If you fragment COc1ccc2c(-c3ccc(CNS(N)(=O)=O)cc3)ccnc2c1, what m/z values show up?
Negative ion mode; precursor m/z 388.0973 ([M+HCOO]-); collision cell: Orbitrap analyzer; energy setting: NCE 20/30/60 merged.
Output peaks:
61.970 329
63.962 83
79.981 999
262.086 51
320.042 71
342.091 205
